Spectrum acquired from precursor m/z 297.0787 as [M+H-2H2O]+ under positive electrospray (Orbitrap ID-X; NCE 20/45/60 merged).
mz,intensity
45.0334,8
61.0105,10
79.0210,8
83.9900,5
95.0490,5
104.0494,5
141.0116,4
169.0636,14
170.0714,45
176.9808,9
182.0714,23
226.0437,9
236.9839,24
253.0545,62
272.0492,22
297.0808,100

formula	C17H17ClN2O3
smiles	Cc1ccc(Cl)cc1NC(=O)c1ccnc(OC2CCOC2)c1
